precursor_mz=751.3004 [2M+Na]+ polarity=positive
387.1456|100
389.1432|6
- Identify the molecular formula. C19H25ClN2O3
- Molecular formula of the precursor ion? C38H50Cl2N4NaO6+
- Instrument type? Bruker timsTOF Pro 2
- CE: 60 eV
- Collision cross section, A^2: 269.6
